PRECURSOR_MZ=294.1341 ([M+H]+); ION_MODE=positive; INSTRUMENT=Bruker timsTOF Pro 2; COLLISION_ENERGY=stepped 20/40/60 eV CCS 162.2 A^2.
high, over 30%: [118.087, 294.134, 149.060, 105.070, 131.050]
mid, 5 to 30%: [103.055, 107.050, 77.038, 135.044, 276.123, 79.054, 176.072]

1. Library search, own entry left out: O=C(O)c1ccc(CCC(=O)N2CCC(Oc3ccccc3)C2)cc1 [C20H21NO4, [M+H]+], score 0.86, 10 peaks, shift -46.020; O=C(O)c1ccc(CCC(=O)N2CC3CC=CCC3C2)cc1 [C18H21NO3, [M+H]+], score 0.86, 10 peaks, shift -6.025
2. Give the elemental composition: C15H19NO5
3. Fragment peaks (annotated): 149.060 C9H9O2+, 118.087 C5H12NO2+, 105.070 C8H9+
4. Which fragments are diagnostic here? 77.038 = phenyl
5. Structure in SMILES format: C1OCC(OC)C1NC(=O)CCc1ccc(C(=O)O)cc1
